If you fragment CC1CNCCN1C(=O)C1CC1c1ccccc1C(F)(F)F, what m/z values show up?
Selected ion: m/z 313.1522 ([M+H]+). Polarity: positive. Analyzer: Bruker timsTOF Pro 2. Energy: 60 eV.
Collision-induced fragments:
mz,intensity
101.108,14
115.055,55
116.062,45
125.039,15
127.054,12
144.058,68
145.046,100
159.042,14
164.044,63
165.051,52
193.047,68
195.042,42
